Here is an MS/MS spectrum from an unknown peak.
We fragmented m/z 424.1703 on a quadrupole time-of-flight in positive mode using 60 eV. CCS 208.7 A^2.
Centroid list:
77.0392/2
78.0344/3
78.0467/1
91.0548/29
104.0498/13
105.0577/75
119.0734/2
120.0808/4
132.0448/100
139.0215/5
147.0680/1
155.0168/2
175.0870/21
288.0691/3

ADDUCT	[M+H]+
FORMULA	C23H25N3O3S
SMILES	Cc1ccc(S(=O)(=O)N(C)c2ccc(C(=O)N3CCn4cccc4C3C)cc2)cc1
NAME	N,4-dimethyl-N-(4-{1-methyl-1H,2H,3H,4H-pyrrolo[1,2-a]pyrazine-2-carbonyl}phenyl)benzene-1-sulfonamide
